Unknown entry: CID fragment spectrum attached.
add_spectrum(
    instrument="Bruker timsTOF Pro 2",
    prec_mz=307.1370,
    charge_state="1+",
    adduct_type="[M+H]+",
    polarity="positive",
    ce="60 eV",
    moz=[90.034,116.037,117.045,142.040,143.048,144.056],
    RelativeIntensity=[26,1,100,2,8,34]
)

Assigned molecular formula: C15H16F2N4O
Structure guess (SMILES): CC1CN(C(=O)c2cccc(-n3cccn3)n2)CCC1(F)F
